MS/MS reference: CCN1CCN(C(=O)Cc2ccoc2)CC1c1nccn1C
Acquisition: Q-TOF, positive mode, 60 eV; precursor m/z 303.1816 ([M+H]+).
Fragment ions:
m/e;RA
83.0604;100
81.0334;85
84.0806;68
97.0763;37
113.1079;34
84.0680;32
112.1004;28
191.1184;8
CCS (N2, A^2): 164.7
